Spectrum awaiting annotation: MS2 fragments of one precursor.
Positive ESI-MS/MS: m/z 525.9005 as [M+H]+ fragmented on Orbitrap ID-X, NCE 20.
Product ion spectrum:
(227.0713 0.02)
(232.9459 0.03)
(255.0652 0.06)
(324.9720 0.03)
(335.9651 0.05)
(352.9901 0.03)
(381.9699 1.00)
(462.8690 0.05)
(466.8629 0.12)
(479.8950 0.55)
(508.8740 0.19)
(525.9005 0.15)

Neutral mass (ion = [M+H]+): 525.9005 - 1.0073 = 524.8932 Da.
The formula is C15H13I2NO4 (-0.3 ppm, RDBE 9).
The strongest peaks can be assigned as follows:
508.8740 C15H11I2O4+, loss of ammonia (H3N)
479.8950 C14H12I2NO2+, loss of formic acid (or H2O + CO) (CH2O2)
462.8690 C14H9I2O2+, loss of CH5NO2
381.9699 C15H11IO4+, loss of H3IN
335.9651 C14H9IO2+, loss of CH5INO2
324.9720 C13H10IO2+, loss of C2H4INO2
255.0652 C15H11O4+, loss of H3I2N
232.9459 C7H6IO+, loss of C8H8INO3
Fragment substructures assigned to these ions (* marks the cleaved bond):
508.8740 *C(Cc1ccc(Oc2ccc(O)c(I)c2)c(I)c1)C(=O)O
479.8950 *C(N)Cc1ccc(Oc2ccc(O)c(I)c2)c(I)c1
462.8690 *C(*)Cc1ccc(Oc2ccc(O)c(I)c2)c(I)c1
232.9459 *Cc1ccc(O*)c(I)c1
This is 3,3'-Diiodo-L-thyronine (C15H13I2NO4): NC(Cc1ccc(Oc2ccc(O)c(I)c2)c(I)c1)C(=O)O
Classify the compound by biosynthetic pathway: Amino acids and Peptides > Small peptides > Aminoacids
Which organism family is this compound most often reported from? Hominidae
